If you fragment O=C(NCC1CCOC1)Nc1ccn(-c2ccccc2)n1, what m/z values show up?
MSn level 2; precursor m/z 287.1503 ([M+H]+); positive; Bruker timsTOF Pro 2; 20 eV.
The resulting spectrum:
102.0919	9	C5H12NO+
160.0875	100	C9H10N3+
186.0669	41	C10H8N3O+
287.1509	34	C15H19N4O2+
CCS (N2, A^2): 168.5
